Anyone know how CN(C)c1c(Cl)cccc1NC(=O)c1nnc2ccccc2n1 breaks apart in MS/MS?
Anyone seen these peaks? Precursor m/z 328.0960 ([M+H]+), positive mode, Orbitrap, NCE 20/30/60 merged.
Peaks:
89.0386:33 105.0447:7 116.0495:9 130.0401:8 132.0557:63 153.0215:21 154.0291:8 160.0505:20 162.0789:8 167.0372:35 168.0449:13 169.0527:62 182.0244:87 197.0477:39 310.0858:45 328.0961:100
